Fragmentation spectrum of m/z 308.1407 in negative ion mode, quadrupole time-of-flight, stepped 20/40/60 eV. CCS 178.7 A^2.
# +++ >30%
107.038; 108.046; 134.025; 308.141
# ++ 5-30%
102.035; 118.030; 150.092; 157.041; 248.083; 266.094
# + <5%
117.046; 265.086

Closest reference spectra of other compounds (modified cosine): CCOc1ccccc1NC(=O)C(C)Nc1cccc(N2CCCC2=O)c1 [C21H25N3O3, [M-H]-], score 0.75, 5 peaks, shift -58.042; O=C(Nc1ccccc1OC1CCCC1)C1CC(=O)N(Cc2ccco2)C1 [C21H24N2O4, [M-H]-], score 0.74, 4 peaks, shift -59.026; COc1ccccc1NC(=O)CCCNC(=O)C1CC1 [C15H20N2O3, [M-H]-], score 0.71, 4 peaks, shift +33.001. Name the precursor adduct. [M-H]-. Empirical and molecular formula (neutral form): C18H19N3O2. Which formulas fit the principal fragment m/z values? 266.094 C15H12N3O2-; 248.083 C15H10N3O-; 157.041 C9H5N2O-; 150.092 C9H12NO-; 134.025 C7H4NO2-; 108.046 C6H6NO-; 107.038 C6H5NO-; 102.035 C7H4N-. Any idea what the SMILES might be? CCCOc1ccccc1NC(=O)CNc1ccc(C#N)cc1.
